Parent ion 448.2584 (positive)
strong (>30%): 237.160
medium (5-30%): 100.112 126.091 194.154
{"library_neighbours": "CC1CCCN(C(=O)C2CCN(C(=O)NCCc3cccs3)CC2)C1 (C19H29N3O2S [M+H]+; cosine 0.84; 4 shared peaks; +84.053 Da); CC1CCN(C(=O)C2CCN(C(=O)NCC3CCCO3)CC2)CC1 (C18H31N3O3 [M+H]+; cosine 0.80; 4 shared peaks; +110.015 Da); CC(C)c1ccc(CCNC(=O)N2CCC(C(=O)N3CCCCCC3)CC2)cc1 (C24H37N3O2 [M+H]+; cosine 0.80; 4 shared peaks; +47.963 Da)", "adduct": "[M+H]+", "formula": "C27H33N3O3", "precursor_ion": "C27H34N3O3+", "fragments": "237.160 C13H21N2O2+; 194.154 C12H20NO+; 126.091 C7H12NO+", "smiles": "CC1CCN(C(=O)C2CCN(C(=O)Nc3cccc(-c4ccc5c(c4)CCO5)c3)CC2)CC1", "instrument": "Orbitrap ID-X", "collision_energy": "NCE 30%"}
